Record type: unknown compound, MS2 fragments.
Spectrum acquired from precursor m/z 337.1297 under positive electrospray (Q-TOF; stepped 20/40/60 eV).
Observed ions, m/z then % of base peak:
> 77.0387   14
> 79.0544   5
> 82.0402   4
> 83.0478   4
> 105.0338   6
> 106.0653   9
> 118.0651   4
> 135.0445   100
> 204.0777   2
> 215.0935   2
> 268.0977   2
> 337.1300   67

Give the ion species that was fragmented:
[M+H]+
State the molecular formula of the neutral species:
C18H16N4O3
Which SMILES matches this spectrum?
O=C(Cn1cncn1)N(Cc1ccc2c(c1)OCO2)c1ccccc1
Structure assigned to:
N-[(1,3-dioxaindan-5-yl)methyl]-N-phenyl-2-(1H-1,2,4-triazol-1-yl)acetamide
